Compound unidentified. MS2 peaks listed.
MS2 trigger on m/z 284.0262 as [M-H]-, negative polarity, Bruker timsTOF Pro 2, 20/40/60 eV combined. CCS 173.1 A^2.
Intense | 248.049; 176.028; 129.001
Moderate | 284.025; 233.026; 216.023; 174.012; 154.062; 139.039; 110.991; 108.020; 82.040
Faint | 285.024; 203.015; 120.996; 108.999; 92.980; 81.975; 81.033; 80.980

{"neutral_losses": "ClH (hydrogen chloride) to 248.049", "formula": "C11H12ClN3O2S", "smiles": "COCC(=O)Nc1ccnn1Cc1ccc(Cl)s1", "name": "N-{1-[(5-chlorothiophen-2-yl)methyl]-1H-pyrazol-5-yl}-2-methoxyacetamide"}
